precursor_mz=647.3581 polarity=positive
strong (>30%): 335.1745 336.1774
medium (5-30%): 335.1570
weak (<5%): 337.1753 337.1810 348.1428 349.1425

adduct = [2M+Na]+
formula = C19H24N2O2
instrument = Bruker timsTOF Pro 2
collision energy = 40 eV
ccs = 263.5
